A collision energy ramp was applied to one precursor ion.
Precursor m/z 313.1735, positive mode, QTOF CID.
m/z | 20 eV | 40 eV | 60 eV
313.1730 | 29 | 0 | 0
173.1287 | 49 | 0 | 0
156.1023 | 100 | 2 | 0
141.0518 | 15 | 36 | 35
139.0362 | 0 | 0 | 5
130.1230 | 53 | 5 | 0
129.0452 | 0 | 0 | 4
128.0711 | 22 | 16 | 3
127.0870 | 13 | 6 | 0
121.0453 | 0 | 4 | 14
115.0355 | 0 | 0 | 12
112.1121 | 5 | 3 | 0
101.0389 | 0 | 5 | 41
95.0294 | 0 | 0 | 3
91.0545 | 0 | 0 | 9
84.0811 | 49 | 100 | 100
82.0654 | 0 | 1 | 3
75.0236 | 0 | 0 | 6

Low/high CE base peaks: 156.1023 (C8H14NO2+) / 84.0811 (C5H10N+).
{"adduct": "[M+H]+", "fragments": "173.1287 C8H17N2O2+; 156.1023 C8H14NO2+; 141.0518 C8H7F2+; 130.1230 C7H16NO+; 128.0711 C6H10NO2+; 127.0870 C6H11N2O+; 121.0453 C8H6F+; 115.0355 C6H5F2+", "formula": "C16H22F2N2O2", "smiles": "CCOC1CCCN(C(=O)NC(C)c2ccc(F)c(F)c2)C1"}
